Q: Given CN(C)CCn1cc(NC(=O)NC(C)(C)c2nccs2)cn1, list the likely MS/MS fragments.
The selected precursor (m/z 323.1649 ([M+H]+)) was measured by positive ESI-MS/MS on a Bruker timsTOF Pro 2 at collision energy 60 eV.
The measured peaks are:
major: 126.038 [C6H8NS+]
moderate: 72.082 [C4H10N+] / 86.007 [C3H4NS+] / 98.007
